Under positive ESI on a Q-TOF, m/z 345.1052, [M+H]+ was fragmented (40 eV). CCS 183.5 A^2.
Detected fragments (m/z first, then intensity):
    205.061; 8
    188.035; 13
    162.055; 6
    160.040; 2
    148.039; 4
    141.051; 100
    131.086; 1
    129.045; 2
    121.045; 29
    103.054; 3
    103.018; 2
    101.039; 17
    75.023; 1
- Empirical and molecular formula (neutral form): C18H14F2N2O3
- What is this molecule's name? N-[1-(2,4-difluorophenyl)ethyl]-2-methyl-1,3-dioxo-2,3-dihydro-1H-isoindole-5-carboxamide
- Resolved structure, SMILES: CC(NC(=O)c1ccc2c(c1)C(=O)N(C)C2=O)c1ccc(F)cc1F
